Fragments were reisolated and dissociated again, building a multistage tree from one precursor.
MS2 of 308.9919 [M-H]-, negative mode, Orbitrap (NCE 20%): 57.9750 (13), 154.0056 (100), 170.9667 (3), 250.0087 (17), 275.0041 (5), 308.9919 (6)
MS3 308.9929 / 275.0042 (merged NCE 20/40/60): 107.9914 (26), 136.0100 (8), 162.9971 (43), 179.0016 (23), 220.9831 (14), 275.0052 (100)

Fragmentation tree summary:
C13H10ClN2OS2-, minus H2S gives C13H8ClN2OS-
{"formula": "C13H11ClN2OS2", "smiles": "O=C(NC(=S)NCc1cccs1)c1ccc(Cl)cc1"}
